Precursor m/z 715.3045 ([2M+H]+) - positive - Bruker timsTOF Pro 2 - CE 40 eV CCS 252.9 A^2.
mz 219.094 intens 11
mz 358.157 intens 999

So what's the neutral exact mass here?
357.1489
Assigned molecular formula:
C19H20FN3O3
Determine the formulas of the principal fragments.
358.157 C19H21FN3O3+
